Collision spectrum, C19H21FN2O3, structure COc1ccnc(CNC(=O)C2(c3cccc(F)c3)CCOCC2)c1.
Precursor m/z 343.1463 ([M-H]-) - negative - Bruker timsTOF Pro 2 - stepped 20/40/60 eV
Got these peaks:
mz,intensity,formula
149.0774,20,C10H10F-
177.0720,107,C11H10FO-
179.0882,999,C11H12FO-
343.1464,240,C19H20FN2O3-
Collision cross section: 178.2
